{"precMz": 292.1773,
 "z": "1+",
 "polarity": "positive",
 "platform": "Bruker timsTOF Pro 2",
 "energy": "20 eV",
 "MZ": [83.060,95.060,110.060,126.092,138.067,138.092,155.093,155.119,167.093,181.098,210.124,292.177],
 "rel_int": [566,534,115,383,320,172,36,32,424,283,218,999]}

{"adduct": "[M+H]+", "formula": "C14H21N5O2", "smiles": "CCc1noc(CC)c1CNC(=O)NCc1cnn(C)c1", "name": "3-[(3,5-diethyl-1,2-oxazol-4-yl)methyl]-1-[(1-methyl-1H-pyrazol-4-yl)methyl]urea"}
